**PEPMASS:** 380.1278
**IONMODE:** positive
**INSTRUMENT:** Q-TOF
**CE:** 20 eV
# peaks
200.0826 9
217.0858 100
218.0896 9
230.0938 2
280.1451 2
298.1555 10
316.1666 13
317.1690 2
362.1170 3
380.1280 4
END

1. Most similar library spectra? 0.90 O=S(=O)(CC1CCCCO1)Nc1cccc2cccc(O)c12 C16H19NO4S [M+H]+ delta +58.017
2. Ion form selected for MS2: [M+H]+
3. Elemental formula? C17H21N3O5S
4. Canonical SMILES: Cn1cc(C(=O)O)c(-c2ccc(NS(=O)(=O)CC3CCCCO3)cc2)n1
